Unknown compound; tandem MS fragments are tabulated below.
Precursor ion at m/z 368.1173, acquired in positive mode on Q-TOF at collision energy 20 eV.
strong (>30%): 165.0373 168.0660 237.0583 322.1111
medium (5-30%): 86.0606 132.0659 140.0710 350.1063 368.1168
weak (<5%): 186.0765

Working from [M+H]+: M = 368.1173 - 1.0073 = 367.1100 Da.
Formula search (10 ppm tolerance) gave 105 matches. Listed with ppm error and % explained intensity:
C10H21N7O4S2 +1.0 ppm, 84%
C15H15F2N5O4 +2.2 ppm, 70%
C17H21NO6S +2.9 ppm, 98%
C15H23F2NO3S2 +3.5 ppm, 98%
Equal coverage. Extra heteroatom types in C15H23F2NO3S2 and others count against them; C17H21NO6S stands (+2.9 ppm, RDBE 8).
Top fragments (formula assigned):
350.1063 C17H20NO5S+, loss of water (H2O)
322.1111 C16H20NO4S+, loss of formic acid (or H2O + CO) (CH2O2)
237.0583 C12H13O3S+, loss of C5H9NO3
168.0660 C8H10NO3+, loss of C9H12O3S
165.0373 C9H9OS+, loss of C8H13NO5
Structural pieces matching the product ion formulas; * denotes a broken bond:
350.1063 *C(=O)C1COCCN1C(=O)CCS(=O)(=O)c1ccc2c(c1)CCC2
322.1111 *C1COCCN1C(=O)CCS(=O)(=O)c1ccc2c(c1)CCC2
237.0583 *C(=O)CCS(=O)(=O)c1ccc2c(c1)CCC2
168.0660 *CCC(=O)N1CCOCC1C(*)=O
The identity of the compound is O=C(O)C1COCCN1C(=O)CCS(=O)(=O)c1ccc2c(c1)CCC2, formula C17H21NO6S.
Note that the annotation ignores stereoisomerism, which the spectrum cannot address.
